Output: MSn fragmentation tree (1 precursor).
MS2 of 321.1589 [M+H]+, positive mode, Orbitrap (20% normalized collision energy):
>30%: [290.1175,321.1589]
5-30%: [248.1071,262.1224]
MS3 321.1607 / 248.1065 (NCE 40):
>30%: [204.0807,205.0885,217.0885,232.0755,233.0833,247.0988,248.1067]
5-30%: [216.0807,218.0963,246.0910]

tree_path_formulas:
C20H21N2O2+, minus C3H7NO gives C17H14NO+
What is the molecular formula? C20H20N2O2. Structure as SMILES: COc1cccc(-c2[nH]c3ccccc3c2C2CCC(=O)N2C)c1.
